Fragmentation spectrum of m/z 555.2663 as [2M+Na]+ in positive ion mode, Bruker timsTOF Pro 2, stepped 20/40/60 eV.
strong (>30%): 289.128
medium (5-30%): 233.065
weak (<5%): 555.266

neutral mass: 266.1379
formula: C12H18N4O3
smiles: n1cn(C(C)(C)C)nc1C(=O)NCC1(C(=O)O)CC1
